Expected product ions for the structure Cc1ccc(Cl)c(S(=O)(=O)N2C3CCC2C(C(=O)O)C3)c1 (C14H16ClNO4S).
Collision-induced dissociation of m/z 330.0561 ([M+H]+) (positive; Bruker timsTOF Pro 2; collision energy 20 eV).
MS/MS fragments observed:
strong (>30%): 312.0463 [C14H15ClNO3S+]
medium (5-30%): 81.0705 [C6H9+] 123.0683 [C7H9NO+] 138.0554 [C7H8NO2+] 188.9780 [C7H6ClO2S+] 204.0580 248.0841 256.0203 [C11H11ClNO2S+] 284.0513 [C13H15ClNO2S+] 330.0570 [C14H17ClNO4S+]
weak (<5%): 122.0604 [C7H8NO+] 125.0161 [C7H6Cl+]
CCS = 163.2
